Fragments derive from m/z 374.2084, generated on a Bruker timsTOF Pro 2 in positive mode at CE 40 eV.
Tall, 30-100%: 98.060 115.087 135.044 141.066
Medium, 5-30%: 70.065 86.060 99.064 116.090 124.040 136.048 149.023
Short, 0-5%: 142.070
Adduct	[M+H]+
Neutral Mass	373.2002
Candidate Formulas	C13H27N9O2S (+0.8 ppm), C23H26F3N (-1.6 ppm), C20H27N3O4 (+2.6 ppm), C16H29FN5O2P (-8.5 ppm); 53 CHNOPSFCl formulas within 10 ppm
Formula	C20H27N3O4
Smiles	NC(=O)C1CCN(C(=O)NCC2(c3ccc4c(c3)OCO4)CCCCC2)C1
Name	N1-{[1-(1,3-dioxaindan-5-yl)cyclohexyl]methyl}pyrrolidine-1,3-dicarboxamide
